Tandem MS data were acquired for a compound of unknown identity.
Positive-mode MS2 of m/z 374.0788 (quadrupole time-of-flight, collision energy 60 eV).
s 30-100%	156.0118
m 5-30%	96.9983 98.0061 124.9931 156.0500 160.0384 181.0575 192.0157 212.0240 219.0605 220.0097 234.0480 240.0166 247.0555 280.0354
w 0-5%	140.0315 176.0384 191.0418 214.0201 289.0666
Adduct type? [M+H]+. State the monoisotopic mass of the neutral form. 373.0708. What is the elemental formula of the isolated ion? C15H15F3N3O3S+. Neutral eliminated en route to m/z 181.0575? C6H8FNO3S. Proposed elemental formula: C15H14F3N3O3S. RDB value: 9. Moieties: amide; methoxy; benzene ring; thiazole; trifluoromethyl. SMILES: COCc1nc(C(=O)Nc2ccc(NC(C)=O)cc2C(F)(F)F)cs1.
